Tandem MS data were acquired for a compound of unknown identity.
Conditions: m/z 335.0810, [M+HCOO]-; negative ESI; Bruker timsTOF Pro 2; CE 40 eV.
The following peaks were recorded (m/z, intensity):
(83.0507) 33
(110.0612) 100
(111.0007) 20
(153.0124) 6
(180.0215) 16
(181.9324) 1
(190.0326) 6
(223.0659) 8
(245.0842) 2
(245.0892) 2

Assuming [M+HCOO]-, subtracting the adduct gives 335.0810 - 44.9982 = 290.0828 Da for the neutral.
At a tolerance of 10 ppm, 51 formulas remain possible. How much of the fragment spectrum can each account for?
C10H12F2N4O4 +0.5 ppm, 99%
C13H14N4O2S -3.3 ppm, 99%
C11H8F2N8 -4.1 ppm, 99%
Fragments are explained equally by C13H14N4O2S and C11H8F2N8; identified formula C13H14N4O2S (-3.3 ppm, RDBE 9).
How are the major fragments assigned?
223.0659 C9H11N4OS-, loss of C5H4O3
111.0007 C4H3N2S-, loss of C10H12N2O4
110.0612 C6H8NO-, loss of C8H7N3O3S
83.0507 C5H7O-, loss of C9H8N4O3S
Rough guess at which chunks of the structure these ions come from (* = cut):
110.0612 *C(=O)C1CCCN(*)C1
The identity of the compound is O=C(O)C1CCCN(c2nnc(-c3ccccn3)s2)C1, formula C13H14N4O2S.
